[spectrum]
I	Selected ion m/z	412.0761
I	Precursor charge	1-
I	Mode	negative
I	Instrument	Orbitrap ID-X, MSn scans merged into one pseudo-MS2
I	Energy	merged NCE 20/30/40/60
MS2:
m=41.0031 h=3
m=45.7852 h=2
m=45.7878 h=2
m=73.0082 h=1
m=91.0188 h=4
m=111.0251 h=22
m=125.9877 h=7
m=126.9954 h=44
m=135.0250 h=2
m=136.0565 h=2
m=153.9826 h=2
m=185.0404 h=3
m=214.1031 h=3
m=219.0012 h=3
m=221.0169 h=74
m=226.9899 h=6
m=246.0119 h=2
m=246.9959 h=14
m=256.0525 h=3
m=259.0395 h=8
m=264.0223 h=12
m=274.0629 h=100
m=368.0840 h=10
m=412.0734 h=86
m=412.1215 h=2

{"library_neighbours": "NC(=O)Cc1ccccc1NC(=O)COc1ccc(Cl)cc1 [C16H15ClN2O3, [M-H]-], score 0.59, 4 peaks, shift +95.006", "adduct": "[M-H]-", "neutral_mass": "413.0830", "candidate_formulas": "C22H17ClFNO4 (+0.9 ppm), C12H26ClFNO7PS (-1.5 ppm), C31H11NO (-1.7 ppm), C18H22Cl2N3O2P (+1.7 ppm), C19H18ClF2NO5 (-1.9 ppm); 114 CHNOPSFCl formulas within 5 ppm", "formula": "C22H17ClFNO4", "fragments": "274.0629 C15H13ClNO2-; 264.0223 C16H7ClNO-; 226.9899 C13H4ClO2-; 126.9954 C6H4ClO-; 125.9877 C6H3ClO-; 111.0251 C6H4FO-; 91.0188 C6H3O-", "smiles": "CC(NC(=O)c1cc(Cl)ccc1Oc1ccc(F)cc1)c1ccc(C(=O)O)cc1"}
